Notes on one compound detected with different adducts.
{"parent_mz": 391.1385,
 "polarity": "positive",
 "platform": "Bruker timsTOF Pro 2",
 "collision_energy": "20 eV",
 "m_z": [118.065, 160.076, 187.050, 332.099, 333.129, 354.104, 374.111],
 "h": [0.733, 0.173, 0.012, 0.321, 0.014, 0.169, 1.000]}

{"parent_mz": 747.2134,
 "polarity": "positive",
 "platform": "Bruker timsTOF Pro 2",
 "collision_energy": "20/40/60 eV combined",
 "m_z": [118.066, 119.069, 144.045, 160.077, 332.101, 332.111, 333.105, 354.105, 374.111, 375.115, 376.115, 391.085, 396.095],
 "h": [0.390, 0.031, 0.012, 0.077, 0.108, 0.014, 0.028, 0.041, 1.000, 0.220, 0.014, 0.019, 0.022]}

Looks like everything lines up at 373.1047 from 391.1385 as [M+NH4]+, 373.1031 from 747.2134 as [2M+H]+ neutral.
Formula	C19H14F3N3O2
Fragments	from the [M+NH4]+ precursor, 374.111 C19H15F3N3O2+, 354.104 C19H14F2N3O2+, 332.099 C17H13F3N3O+, 160.076 C10H10NO+, 118.065 C8H8N+
Smiles	CC(=O)N1c2ccccc2CC1c1nc(C(F)(F)c2ccc(F)cc2)no1
Name	1-[(2S)-2-{3-[difluoro(4-fluorophenyl)methyl]-1,2,4-oxadiazol-5-yl}-2,3-dihydro-1H-indol-1-yl]ethan-1-one
